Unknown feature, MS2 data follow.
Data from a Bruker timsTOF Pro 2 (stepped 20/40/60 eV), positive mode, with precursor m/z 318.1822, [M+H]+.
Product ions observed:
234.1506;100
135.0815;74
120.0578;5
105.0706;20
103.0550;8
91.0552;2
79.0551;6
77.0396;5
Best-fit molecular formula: C17H23N3O3. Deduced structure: N1(CCc2ccc(OC)cc2)CCOC(C)C1c1nc(C)no1. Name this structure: (2R,3S)-4-[2-(4-methoxyphenyl)ethyl]-2-methyl-3-(3-methyl-1,2,4-oxadiazol-5-yl)morpholine.
